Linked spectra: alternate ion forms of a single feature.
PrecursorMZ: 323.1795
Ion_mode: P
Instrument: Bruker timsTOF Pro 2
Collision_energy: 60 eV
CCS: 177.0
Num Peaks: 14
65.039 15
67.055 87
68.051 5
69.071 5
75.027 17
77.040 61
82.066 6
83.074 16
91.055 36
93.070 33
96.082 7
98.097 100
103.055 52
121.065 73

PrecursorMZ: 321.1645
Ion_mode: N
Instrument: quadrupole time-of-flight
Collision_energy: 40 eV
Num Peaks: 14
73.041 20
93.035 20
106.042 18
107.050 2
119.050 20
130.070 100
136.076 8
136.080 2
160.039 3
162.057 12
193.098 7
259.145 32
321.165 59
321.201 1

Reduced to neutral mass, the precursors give 322.1722 from 323.1795 as [M+H]+; 322.1718 from 321.1645 as [M-H]-.
{"formula": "C17H26N2O2S", "fragments": "from the [M+H]+ precursor, 121.065 C8H9O+; 103.055 C8H7+; 98.097 C6H12N+; 77.040 C6H5+; 67.055 C5H7+", "smiles": "CCSC1CCC(N(C)C(=O)NCCc2ccc(O)cc2)C1"}
